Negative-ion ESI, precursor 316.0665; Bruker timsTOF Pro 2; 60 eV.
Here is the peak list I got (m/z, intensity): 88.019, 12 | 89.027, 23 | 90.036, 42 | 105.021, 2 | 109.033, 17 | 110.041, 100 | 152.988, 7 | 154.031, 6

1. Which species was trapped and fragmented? [M-H]-
2. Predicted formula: C13H16FNO5S
3. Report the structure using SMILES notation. O=C(O)c1ccc(F)c(NS(=O)(=O)CC2CCCCO2)c1
4. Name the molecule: 4-fluoro-3-[(oxan-2-yl)methanesulfonamido]benzoic acid
